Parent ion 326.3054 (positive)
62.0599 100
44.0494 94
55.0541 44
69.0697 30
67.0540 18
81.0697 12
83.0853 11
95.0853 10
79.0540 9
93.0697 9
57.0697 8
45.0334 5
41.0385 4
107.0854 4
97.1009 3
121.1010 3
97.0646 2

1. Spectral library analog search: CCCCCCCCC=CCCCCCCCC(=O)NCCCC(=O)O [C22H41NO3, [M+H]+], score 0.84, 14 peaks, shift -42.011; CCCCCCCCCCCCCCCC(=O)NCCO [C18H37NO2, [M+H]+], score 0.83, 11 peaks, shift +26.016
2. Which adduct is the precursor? [M+H]+
3. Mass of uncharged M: 325.2981
4. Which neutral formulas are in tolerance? C20H39NO2 (+0.1 ppm)
5. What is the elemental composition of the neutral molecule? C20H39NO2
6. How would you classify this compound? Organonitrogen compounds / Amines
7. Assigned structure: C(=CCCCCCCCC)CCCCCCCC(=O)NCCO
8. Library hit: n-oleoylethanolamine
9. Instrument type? Orbitrap ID-X
10. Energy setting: NCE 60%
